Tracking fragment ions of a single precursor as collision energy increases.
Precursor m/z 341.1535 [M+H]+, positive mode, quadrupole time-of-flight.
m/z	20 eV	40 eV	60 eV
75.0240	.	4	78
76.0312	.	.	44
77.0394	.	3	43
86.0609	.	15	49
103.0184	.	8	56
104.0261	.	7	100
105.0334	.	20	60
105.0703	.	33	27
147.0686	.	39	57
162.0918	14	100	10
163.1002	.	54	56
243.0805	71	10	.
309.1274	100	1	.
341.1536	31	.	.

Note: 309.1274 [C15H21N2O3S+] is the top peak at low CE, replaced by 104.0261 [C7H4O+] once the energy is high.
Fragments: 309.1274 C15H21N2O3S+, 243.0805 C10H15N2O3S+, 163.1002 C10H13NO+, 162.0918 C10H12NO+, 147.0686 C9H9NO+, 105.0334 C7H5O+, 104.0261 C7H4O+, 103.0184 C7H3O+
Formula: C16H24N2O4S
Smiles: CCN(C)C(=O)c1cccc(S(=O)(=O)NC2CCC2COC)c1
